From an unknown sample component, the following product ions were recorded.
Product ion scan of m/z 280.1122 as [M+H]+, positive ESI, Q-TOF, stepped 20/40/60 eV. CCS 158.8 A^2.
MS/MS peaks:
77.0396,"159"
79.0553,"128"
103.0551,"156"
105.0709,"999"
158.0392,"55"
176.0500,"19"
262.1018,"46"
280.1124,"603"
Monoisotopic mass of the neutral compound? 279.1041
Which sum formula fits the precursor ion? C13H18N3O2S+
What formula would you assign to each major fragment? 105.0709 C8H9+; 103.0551 C8H7+; 77.0396 C6H5+
m/z 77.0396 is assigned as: C6H5+
What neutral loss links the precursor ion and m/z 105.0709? C5H9N3O2S
Which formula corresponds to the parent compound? C13H17N3O2S
Best-matching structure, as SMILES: O=c1[nH]nc(SCCCO)n1CCc1ccccc1
